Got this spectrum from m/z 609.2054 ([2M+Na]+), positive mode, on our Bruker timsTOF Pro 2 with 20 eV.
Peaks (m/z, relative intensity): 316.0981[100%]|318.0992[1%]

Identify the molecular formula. C15H19NO3S.
